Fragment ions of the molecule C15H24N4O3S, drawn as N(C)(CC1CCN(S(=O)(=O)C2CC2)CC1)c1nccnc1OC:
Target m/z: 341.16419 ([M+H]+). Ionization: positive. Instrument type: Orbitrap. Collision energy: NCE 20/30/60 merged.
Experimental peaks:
[41.03839,8];[69.06948,6];
[84.08036,2];[96.08039,5];
[98.09603,7];[138.12744,21];
[202.08967,100];[341.16438,18]
